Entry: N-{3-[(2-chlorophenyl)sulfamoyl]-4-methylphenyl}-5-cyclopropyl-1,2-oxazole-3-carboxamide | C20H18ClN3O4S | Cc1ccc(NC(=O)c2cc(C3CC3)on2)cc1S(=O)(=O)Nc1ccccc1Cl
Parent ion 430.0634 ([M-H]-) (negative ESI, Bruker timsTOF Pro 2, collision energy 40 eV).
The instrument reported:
+ 0-5% | 194.9999 221.0715
++ 5-30% | 108.0454 125.0040 126.0114 168.0132 177.9972 257.0486
+++ 30-100% | 321.0116
